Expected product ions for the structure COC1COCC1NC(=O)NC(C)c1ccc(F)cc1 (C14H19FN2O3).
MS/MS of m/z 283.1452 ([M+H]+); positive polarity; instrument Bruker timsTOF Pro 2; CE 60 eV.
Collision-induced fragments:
71.0501:2 75.0445:2 77.0394:51 86.0606:2 95.0299:5 97.0453:3 101.0386:3 102.0470:8 103.0551:100 118.0870:6 121.0456:3 123.0611:24
